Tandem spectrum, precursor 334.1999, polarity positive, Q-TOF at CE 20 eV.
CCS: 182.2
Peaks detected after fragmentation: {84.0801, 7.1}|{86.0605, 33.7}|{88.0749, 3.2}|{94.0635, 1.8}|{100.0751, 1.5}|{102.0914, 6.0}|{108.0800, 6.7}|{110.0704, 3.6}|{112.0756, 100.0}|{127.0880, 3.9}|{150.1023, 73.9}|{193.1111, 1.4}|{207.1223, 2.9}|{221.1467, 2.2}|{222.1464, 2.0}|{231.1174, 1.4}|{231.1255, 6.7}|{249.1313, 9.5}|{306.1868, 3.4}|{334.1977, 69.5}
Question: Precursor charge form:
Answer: [M+H]+
Question: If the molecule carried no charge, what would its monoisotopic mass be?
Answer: 333.1913
Question: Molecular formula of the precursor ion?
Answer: C15H24N7O2+
Question: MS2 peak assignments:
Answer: 150.1023 C8H12N3+, 110.0704 C5H8N3+, 88.0749 C4H10NO+, 86.0605 C4H8NO+, 84.0801 C5H10N+
Question: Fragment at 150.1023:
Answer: C8H12N3+
Question: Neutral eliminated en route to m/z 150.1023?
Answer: C7H12N4O2
Question: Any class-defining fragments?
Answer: 84.0801 = tetrahydropyridinium (piperidine type)
Question: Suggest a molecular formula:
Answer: C15H23N7O2
Question: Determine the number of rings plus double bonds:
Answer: 8
Question: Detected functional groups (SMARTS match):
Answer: lactam, alcohol, tertiary amine, pyrazole
Question: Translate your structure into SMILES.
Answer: CN(CCO)Cc1cn(C2CCCN(c3cnn(C)c3)C2=O)nn1
